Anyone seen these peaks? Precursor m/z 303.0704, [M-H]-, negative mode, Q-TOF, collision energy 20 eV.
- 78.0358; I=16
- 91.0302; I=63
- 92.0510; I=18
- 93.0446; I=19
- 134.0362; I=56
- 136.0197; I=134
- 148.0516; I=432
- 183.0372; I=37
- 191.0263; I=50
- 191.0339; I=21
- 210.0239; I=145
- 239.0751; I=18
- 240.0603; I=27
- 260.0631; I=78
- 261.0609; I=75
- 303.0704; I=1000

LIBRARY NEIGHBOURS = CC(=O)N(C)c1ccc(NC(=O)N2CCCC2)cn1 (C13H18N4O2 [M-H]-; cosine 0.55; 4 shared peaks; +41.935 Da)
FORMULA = C14H10F2N4O2
SMILES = O=C(Cn1nc2ccccn2c1=O)Nc1cc(F)ccc1F
